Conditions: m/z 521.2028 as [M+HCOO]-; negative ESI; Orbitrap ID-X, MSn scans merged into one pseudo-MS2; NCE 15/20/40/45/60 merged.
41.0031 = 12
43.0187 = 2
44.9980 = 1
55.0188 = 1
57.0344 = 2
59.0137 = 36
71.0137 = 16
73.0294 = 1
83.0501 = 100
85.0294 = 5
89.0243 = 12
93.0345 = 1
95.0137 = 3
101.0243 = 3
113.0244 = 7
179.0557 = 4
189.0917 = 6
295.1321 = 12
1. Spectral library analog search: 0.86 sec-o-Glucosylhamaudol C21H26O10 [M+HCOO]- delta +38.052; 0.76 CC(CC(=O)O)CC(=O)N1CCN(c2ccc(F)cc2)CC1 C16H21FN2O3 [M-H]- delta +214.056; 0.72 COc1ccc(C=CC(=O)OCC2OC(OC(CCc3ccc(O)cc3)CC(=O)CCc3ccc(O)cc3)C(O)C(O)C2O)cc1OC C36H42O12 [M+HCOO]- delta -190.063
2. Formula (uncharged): C25H32O9
3. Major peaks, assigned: 83.0501 C5H7O-; 71.0137 C3H3O2-; 59.0137 C2H3O2-
4. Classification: Diarylheptanoids / Linear diarylheptanoids
5. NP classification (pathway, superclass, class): Shikimates and Phenylpropanoids; Diarylheptanoids
6. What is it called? 1,7-bis(4-hydroxyphenyl)-5-[(2R,3R,4S,5S,6R)-3,4,5-trihydroxy-6-(hydroxymethyl)oxan-2-yl]oxyheptan-3-one
7. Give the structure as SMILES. C1(O)C(CO)OC(OC(CCc2ccc(O)cc2)CC(=O)CCc2ccc(O)cc2)C(O)C1O
8. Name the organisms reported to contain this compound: Betula platyphylla, Betula pendula, Alnus japonica and others
